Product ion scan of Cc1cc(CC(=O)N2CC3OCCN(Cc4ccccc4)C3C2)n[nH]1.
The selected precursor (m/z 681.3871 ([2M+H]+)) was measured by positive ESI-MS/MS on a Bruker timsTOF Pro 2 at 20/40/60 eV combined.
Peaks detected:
Large, 30-100%: m/z 341.196
Medium, 5-30%: m/z 219.148
Small, 0-5%: m/z 123.055 129.103 190.100
